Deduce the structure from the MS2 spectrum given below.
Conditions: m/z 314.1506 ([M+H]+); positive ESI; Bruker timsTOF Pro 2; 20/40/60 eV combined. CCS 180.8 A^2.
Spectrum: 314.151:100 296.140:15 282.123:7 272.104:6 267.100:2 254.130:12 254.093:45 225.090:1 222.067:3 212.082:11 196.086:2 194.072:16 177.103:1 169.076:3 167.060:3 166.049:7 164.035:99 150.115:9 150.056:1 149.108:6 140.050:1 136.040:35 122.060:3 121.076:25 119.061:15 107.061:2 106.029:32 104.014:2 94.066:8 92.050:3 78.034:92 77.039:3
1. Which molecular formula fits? C17H19N3O3
2. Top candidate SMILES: CCCNc1ccccc1NC(=O)c1ccc(C(=O)OC)nc1
